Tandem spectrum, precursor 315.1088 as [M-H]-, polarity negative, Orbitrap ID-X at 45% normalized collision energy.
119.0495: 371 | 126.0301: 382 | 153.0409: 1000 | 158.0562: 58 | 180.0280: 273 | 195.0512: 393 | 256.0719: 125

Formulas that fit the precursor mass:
C17H23Cl2F (0.0 ppm), C16H17FN4S (+0.9 ppm), C11H20F3N2O3P (-0.9 ppm), C15H19ClF2N2O (+2.1 ppm), C15H16N4O4 (-3.4 ppm); 23 CHNOPSFCl formulas within 5 ppm
Suggest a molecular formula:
C15H16N4O4
Any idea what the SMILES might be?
C(=O)(NCc1nc(OC)nc(OC)n1)c1ccc(C(C)=O)cc1
Proper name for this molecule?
4-acetyl-N-[(4,6-dimethoxy-1,3,5-triazin-2-yl)methyl]benzamide
